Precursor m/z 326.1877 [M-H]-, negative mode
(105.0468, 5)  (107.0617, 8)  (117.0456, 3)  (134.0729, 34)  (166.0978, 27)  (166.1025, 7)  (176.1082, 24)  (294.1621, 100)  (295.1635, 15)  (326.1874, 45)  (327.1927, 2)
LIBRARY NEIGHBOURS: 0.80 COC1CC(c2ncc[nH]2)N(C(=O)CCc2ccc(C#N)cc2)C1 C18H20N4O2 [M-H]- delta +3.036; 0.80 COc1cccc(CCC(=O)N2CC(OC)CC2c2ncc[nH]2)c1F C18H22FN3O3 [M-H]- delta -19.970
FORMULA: C19H25N3O2
FRAGMENTS: 294.1621 C18H20N3O-, 176.1082 C11H14NO-, 166.0978 C8H12N3O-, 134.0729 C7H8N3-, 107.0617 C6H7N2-
SMILES: COC1CC(c2ncc[nH]2)N(C(=O)CCc2cc(C)cc(C)c2)C1
NAME: 3-(3,5-dimethylphenyl)-1-[(4R)-2-(1H-imidazol-2-yl)-4-methoxypyrrolidin-1-yl]propan-1-one
INSTRUMENT: Bruker timsTOF Pro 2
COLLISION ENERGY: 20 eV
CCS: 185.0
